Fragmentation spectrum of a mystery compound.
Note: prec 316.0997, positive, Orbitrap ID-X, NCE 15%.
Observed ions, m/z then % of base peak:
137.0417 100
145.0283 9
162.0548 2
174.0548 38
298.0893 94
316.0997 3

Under [M+H]+, neutral M equals 316.0997 - 1.0073 = 315.0924 Da.
How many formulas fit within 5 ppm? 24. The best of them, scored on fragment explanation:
C17H17NO3S -1.6 ppm, 100%
C8H19FN5O3PS -1.9 ppm, 100%
C10H17N7OS2 -3.7 ppm, 80%
Candidate C17H17NO3S preferred (-1.6 ppm, RDBE 10); candidates such as C8H19FN5O3PS achieve the same coverage only with more heteroatom kinds.
Annotated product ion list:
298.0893 C17H16NO2S+, loss of water (H2O)
174.0548 C10H8NO2+, loss of C7H10OS
145.0283 C9H5O2+, loss of C8H13NOS
137.0417 C8H9S+, loss of C9H9NO3
Matched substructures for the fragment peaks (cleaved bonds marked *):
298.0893 *C(C)(CNC(=O)c1cc2ccccc2o1)Cc1ccsc1
174.0548 *CNC(=O)c1cc2ccccc2o1
145.0283 *C(=O)c1cc2ccccc2o1
137.0417 *CC(*)(C)Cc1ccsc1
These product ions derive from CC(O)(CNC(=O)c1cc2ccccc2o1)Cc1ccsc1, molecular formula C17H17NO3S.
Be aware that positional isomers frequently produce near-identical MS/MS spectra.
